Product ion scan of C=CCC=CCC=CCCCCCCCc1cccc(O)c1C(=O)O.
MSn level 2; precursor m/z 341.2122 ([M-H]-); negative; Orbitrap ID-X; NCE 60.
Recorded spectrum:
MEDIUM (5-30%) | 121.029 [C7H5O2-] 92.026 [C6H4O-] 107.050 [C7H7O-] 161.097 [C11H13O-] 175.112 [C12H15O-]
TALL (30-100%) | 119.050 [C8H7O-] 106.042 [C7H6O-] 133.066 [C9H9O-]
